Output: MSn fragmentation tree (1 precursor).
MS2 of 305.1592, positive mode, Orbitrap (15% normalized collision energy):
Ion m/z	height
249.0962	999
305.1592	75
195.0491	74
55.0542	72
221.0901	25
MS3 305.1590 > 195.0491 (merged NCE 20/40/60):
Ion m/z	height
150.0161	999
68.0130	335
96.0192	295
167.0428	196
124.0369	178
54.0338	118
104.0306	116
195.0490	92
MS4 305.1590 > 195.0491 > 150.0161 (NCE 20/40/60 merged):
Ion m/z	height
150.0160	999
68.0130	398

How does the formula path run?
C13H20F3N4O+ -(C8H14)-> C5H6F3N4O+ -(H3N3)-> C5H3F3NO+
Selected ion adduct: [M+H]+. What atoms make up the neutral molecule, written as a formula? C13H19F3N4O. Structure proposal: CC(C)(C)n1cc(C(=O)N(CC(F)(F)F)C2CCC2)nn1.
